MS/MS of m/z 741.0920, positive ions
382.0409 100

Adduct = [2M+Na]+
Formula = C15H13N5O2S2
Precursor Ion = C30H26N10NaO4S4+
Rdbe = 12
Instrument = Bruker timsTOF Pro 2
Collision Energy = 20 eV
Ccs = 257.2
